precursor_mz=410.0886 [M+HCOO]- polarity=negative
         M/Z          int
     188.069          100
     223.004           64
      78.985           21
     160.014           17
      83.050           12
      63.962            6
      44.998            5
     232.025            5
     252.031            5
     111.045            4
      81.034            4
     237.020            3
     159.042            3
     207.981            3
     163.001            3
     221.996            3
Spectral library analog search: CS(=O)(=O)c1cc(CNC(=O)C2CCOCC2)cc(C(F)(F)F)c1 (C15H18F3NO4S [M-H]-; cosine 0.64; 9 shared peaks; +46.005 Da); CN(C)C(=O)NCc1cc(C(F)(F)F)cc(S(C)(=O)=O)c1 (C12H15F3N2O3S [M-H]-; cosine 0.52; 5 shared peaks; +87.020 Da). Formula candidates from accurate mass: C15H18F3NO4S (-1.3 ppm), C9H18ClF2N5O6 (-2.7 ppm), C12H19F4NO5S (-4.4 ppm); 59 CHNOPSFCl formulas within 5 ppm. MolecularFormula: C15H18F3NO4S. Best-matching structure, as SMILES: CS(=O)(=O)c1cc(CNC(=O)C2(O)CCCC2)cc(C(F)(F)F)c1. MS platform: Orbitrap ID-X. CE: NCE 60.
